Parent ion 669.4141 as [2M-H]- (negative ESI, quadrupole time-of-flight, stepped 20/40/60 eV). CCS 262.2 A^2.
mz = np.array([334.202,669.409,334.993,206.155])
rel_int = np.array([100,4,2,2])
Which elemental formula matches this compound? C19H29NO4. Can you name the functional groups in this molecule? carboxylic acid, amide, alcohol, piperidine. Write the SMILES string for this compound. CC12CC3CC(C)(C1)CC(C(=O)N1CCC(O)(C(=O)O)CC1)(C3)C2.
